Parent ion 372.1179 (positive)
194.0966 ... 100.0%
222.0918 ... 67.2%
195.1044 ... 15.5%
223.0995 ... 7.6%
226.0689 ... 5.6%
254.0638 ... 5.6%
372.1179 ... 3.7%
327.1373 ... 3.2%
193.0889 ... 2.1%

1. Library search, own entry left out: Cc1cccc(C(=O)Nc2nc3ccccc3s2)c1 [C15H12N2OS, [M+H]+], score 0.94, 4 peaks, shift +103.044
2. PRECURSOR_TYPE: [M+H]+
3. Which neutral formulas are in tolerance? C12H23F5NO2PS (-0.3 ppm), C10H21N5O8S (-1.2 ppm), C16H16F3N3O4 (+3.6 ppm), C22H17N3OS (+3.7 ppm); 59 CHNOPSFCl formulas within 5 ppm
4. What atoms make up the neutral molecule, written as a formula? C22H17N3OS
5. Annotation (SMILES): Cc1cc(C=c2sc3nc4ccccc4n3c2=O)c(C)n1-c1ccccc1
6. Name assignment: ITX3
7. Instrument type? Orbitrap ID-X
8. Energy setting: NCE 45%
